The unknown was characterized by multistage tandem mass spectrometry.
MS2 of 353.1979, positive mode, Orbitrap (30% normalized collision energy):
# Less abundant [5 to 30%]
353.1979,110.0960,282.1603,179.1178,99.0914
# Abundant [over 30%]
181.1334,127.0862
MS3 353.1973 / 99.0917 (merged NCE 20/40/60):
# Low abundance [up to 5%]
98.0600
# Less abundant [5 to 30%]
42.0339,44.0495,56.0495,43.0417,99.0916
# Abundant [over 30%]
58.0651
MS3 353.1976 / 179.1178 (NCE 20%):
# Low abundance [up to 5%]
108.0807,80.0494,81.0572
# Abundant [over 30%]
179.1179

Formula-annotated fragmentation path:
C20H25N4O2+, minus C15H14N2O2 gives C5H11N2+
C20H25N4O2+, minus C10H10N2O gives C10H15N2O+
Question: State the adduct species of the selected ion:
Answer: [M+H]+
Question: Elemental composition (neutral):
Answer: C20H24N4O2
Question: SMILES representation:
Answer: CN1CCC(N2CCC(NC(=O)c3nccc4ccccc34)CC2)C1=O
